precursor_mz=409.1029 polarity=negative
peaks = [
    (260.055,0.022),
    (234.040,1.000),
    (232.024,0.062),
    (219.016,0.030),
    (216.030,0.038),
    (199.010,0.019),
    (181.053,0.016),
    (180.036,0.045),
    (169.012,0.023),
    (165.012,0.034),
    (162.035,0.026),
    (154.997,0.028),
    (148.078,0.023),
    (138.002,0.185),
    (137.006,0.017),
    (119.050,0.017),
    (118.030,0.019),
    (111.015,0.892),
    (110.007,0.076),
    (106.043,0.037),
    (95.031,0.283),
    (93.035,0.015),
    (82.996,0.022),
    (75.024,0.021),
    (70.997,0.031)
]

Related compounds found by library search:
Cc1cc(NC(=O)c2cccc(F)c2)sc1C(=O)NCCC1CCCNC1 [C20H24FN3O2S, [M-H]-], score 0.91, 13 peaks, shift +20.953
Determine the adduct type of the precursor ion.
[M-H]-
Provide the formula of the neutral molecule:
C22H19FN2O3S
Peak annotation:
234.040 C12H9FNOS-, 111.015 C5H5NS-, 95.031 C6H4F-
Candidate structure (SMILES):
Cc1cc(NC(=O)c2cccc(F)c2)sc1C(=O)N1CCOc2ccccc2C1
Instrument:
Bruker timsTOF Pro 2
CE:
60 eV
CCS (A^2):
200.4
